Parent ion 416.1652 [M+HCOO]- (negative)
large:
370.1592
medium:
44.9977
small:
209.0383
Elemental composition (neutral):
C20H25N3O2S
Calculated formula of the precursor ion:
C21H26N3O4S-
Main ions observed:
370.1592 C20H24N3O2S-, 209.0383 C9H9N2O2S-
Proposed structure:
CCNC(=O)c1cc(NC(=O)N2CCCC2c2cccc(C)c2)c(C)s1
Which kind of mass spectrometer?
Orbitrap ID-X
Collision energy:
NCE 20
